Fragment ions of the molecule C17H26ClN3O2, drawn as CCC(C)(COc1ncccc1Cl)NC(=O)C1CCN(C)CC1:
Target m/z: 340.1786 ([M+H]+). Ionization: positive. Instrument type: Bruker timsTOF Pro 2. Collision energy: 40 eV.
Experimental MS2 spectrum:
strong (>30%): 108.0816 125.1082
medium (5-30%): 86.0972 93.0583 96.0817 98.0970 124.1003 130.0060 209.1655 211.1813
weak (<5%): 68.0502 82.0653 107.0736 124.0764 154.1236
Ion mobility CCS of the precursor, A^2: 180.6
